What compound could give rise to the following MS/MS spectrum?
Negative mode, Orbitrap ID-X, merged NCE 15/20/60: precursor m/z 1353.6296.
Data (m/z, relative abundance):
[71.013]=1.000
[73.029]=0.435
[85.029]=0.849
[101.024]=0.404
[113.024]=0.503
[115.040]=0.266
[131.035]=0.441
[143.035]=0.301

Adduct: [M+HCOO]-
Neutral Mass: 1308.6350
Precursor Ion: C63H101O31-
Fragments: 113.024 C5H5O3-, 85.029 C4H5O2-, 71.013 C3H3O2-
Diagnostic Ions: 113.024 = hexuronic-acid or hexose ring fragment
Formula: C62H100O29
Rdbe: 13
Class: Prenol lipids / Terpene glycosides
Np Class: Terpenoids; Triterpenoids; Oleanane triterpenoids
Groups: ester, alcohol, glycoside
Smiles: CC1OC(OC2C(OC(=O)C34CCC(C)(C)CC3C3=CCC5C6(C)CCC(OC7OC(COC8OCC(O)C(O)C8O)C(O)C(O)C7O)C(C)(C)C6CCC5(C)C3(C)CC4O)OCC(O)C2O)C(O)C(O)C1OC1OCC(O)C(OC2OCC(O)C(O)C2O)C1O
Name: Astersaponin F
Reported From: Aster tataricus
